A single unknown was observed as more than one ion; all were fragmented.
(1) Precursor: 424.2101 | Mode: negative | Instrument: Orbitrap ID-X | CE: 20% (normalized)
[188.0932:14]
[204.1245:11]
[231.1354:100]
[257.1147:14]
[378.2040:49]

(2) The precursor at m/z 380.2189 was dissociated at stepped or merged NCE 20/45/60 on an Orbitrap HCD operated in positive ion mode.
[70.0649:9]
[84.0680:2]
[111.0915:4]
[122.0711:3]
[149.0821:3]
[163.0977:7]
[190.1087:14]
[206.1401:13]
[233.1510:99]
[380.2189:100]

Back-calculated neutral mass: 379.2119 from 424.2101 as [M+HCOO]-, 379.2116 from 380.2189 as [M+H]+.
formula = C20H25N7O
fragments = from the [M+HCOO]- precursor, 378.2040 C20H24N7O-; 257.1147 C12H13N6O-; 231.1354 C11H15N6-; 204.1245 C10H14N5-
smiles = N1(C(=O)Nc2ccc(CC)cc2)CCN(c2cnn3c(CC)nnc3c2)CC1
name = 4-{3-ETHYL-[1,2,4]TRIAZOLO[4,3-B]PYRIDAZIN-7-YL}-N-(4-ETHYLPHENYL)PIPERAZINE-1-CARBOXAMIDE
